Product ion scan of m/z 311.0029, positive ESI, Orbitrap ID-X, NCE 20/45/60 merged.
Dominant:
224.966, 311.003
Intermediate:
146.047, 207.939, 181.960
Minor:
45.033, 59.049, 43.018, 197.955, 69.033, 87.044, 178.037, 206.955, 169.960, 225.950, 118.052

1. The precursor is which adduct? [M+H]+
2. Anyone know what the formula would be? C12H11BrN2O3
3. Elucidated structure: CC(Cn1cnc2ccc(Br)cc2c1=O)C(=O)O
